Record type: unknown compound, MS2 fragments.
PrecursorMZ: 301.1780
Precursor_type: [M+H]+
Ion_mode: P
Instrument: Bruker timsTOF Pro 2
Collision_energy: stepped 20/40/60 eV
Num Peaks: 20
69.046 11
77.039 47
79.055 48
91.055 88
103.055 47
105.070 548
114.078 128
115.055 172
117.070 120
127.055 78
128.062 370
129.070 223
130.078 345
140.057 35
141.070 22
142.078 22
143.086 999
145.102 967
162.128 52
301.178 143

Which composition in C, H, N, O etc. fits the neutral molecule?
C15H20N6O
Report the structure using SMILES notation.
c1cc(CC2CN(C(=O)NCc3nnn(C)n3)C2)ccc1C
